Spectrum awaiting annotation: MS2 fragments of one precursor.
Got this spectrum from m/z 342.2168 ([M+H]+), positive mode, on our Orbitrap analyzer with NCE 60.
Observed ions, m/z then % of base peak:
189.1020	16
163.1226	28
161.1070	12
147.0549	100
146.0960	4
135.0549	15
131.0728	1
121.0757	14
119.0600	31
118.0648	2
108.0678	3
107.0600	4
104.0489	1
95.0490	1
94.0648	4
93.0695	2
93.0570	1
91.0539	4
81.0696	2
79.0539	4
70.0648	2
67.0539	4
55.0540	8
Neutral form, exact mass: 341.2103
Parent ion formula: C20H28N3O2+
Top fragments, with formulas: 163.1226 C10H15N2+, 147.0549 C8H7N2O+, 119.0600 C7H7N2+
m/z 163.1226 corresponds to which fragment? C10H15N2+
What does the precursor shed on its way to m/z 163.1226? C10H13NO2
Assigned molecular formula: C20H27N3O2
Count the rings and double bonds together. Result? 9
Present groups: aniline nitrogen; urea; benzene ring; pyrrolidine
What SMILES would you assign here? O=C(Nc1ccccc1N1CCCC1)NC1C2CCOC2C12CCC2
